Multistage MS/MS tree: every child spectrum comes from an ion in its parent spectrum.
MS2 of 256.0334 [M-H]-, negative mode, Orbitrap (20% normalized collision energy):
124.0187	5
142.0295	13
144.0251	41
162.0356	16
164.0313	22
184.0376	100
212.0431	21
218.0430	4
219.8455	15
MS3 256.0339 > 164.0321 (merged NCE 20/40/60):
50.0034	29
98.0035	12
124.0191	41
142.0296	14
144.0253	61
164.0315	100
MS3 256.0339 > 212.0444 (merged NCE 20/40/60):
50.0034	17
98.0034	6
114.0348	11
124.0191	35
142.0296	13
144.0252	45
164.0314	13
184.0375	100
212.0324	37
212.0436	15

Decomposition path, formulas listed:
C10H5F3N3O2- -(CO2)-> C9H5F3N3-
{"formula": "C10H6F3N3O2", "smiles": "O=C(O)c1nnn(-c2ccccc2)c1C(F)(F)F", "name": "1-phenyl-5-(trifluoromethyl)-1H-1,2,3-triazole-4-carboxylic acid"}
